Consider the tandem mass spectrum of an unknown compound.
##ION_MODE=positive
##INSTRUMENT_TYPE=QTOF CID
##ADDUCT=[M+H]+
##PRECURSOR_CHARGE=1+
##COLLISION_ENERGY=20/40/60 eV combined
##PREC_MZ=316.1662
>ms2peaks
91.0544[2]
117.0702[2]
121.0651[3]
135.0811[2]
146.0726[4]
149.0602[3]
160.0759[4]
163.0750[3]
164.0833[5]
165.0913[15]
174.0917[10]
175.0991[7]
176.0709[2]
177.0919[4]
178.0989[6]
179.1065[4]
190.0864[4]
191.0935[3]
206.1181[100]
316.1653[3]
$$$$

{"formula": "C17H21N3O3", "groups": "methoxy, tertiary amine, benzene ring", "smiles": "COc1cc2c(cc1OC)CN(Cc1nnc(C3CC3)o1)CC2", "name": "2-[(5-cyclopropyl-1,3,4-oxadiazol-2-yl)methyl]-6,7-dimethoxy-1,2,3,4-tetrahydroisoquinoline"}
